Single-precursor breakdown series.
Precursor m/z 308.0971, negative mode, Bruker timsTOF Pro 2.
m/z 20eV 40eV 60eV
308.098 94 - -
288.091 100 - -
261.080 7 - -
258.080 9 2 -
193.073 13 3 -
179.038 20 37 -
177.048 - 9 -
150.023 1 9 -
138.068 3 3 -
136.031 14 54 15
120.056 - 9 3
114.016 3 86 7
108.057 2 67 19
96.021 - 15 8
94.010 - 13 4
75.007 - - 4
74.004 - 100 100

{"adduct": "[M-H]-", "fragments": "288.091 C13H11FN5O2-, 193.073 C8H9N4O2-, 114.016 C5H2F2N-, 108.057 C5H6N3-, 94.010 C5HFN-", "formula": "C13H13F2N5O2", "smiles": "O=C(NCC1CCOC1c1ncn[nH]1)c1ncc(F)cc1F"}
